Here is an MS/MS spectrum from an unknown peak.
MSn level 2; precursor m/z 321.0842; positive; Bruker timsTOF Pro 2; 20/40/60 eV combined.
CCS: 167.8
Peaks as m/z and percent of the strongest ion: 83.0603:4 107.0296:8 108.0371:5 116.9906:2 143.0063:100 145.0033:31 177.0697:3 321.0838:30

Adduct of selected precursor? [M+H]+
exact_mass_neutral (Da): 320.0762
Precursor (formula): C13H19ClFN2O2S+
Fragment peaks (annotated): 177.0697 C6H13N2O2S+, 143.0063 C7H5ClF+, 108.0371 C7H5F+, 107.0296 C7H4F+, 83.0603 C4H7N2+
What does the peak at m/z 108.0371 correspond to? C7H5F+
Name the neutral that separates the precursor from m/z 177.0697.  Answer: C7H6ClF
Which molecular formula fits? C13H18ClFN2O2S
Q: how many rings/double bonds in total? 5
Functional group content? tertiary amine, sulfonamide, benzene ring, piperazine, aryl fluoride, aryl chloride
2D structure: CCS(=O)(=O)N1CCN(Cc2ccc(F)cc2Cl)CC1
